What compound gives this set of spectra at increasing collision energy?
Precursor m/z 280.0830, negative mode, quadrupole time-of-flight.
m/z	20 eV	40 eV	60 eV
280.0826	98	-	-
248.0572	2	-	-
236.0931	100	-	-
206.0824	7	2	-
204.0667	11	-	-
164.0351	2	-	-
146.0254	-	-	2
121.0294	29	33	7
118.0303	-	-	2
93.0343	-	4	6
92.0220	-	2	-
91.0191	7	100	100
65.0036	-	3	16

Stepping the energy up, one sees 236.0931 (C12H14NO4-) lose its lead to 91.0191 (C6H3O-).
{"adduct": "[M-H]-", "formula": "C13H15NO6", "smiles": "COCCC(NC(=O)c1ccc2c(c1)OCO2)C(=O)O"}
